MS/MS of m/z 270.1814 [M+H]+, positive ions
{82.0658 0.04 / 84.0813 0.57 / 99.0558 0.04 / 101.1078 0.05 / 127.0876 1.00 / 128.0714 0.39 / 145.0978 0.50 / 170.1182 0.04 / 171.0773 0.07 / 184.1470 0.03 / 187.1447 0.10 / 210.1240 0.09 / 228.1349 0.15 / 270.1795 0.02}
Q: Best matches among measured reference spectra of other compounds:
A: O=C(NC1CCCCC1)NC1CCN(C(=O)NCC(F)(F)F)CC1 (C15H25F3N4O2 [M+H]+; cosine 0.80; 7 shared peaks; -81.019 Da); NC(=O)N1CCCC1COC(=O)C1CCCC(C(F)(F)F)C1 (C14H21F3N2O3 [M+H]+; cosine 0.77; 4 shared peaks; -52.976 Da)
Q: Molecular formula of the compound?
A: C13H23N3O3
Q: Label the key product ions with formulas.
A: 228.1349 C10H18N3O3+; 145.0978 C6H13N2O2+; 128.0714 C6H10NO2+; 127.0876 C6H11N2O+; 84.0813 C5H10N+
Q: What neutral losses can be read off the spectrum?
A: C3H6 (propene) to 228.1349
Q: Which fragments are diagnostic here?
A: 84.0813 = tetrahydropyridinium (piperidine type)
Q: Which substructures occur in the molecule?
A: urea; carbamate; piperidine
Q: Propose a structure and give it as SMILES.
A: CC(C)OC(=O)N1CCC(NC(=O)NC2CC2)CC1
Q: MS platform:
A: Bruker timsTOF Pro 2
Q: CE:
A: 20/40/60 eV combined
Q: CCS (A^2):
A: 164.4
